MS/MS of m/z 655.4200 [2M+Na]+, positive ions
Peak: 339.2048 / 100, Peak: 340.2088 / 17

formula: C19H28N2O2
precursor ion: C38H56N4NaO4+
fragments: 339.2048 C19H28N2NaO2+
instrument: Bruker timsTOF Pro 2
collision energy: 60 eV
ccs: 256.0
